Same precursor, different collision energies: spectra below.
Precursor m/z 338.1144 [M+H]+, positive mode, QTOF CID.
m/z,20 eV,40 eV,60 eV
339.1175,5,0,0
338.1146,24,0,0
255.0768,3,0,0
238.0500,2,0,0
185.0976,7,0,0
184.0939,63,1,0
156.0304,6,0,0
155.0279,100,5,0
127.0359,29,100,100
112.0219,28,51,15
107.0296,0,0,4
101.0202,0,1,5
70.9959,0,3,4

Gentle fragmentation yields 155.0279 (C6H7N2OS+) as the main ion, while stronger fragmentation makes 127.0359 (C7H5F2+) the main ion.
Question: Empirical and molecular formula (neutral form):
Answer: C16H17F2N3OS
Question: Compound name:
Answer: 1-cyclopropyl-1-[(2,4-difluorophenyl)methyl]-3-[(2-methyl-1,3-thiazol-4-yl)methyl]urea
Question: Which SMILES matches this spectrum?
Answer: Cc1nc(CNC(=O)N(Cc2ccc(F)cc2F)C2CC2)cs1
